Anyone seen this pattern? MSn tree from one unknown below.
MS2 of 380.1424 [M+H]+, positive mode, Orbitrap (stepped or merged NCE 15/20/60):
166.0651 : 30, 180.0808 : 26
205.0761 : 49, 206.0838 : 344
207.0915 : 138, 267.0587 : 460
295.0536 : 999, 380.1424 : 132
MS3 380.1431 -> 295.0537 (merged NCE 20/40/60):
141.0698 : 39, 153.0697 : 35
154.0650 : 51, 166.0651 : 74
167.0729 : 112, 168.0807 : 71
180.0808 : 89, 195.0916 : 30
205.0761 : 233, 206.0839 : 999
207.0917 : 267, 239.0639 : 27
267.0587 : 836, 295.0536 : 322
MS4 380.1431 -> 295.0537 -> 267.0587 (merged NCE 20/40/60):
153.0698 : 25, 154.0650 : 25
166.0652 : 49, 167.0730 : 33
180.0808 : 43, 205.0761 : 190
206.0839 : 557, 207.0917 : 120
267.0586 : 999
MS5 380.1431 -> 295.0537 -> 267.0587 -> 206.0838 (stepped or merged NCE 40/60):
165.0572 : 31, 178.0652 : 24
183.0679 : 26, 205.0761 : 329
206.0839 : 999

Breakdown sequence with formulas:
C21H22N3O2S+ -(C5H11N)-> C16H11N2O2S+ -(CO)-> C15H11N2OS+
Molecular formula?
C21H21N3O2S
SMILES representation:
O=C(CSc1nccn(-c2cccc3ccccc23)c1=O)NC1CCCC1
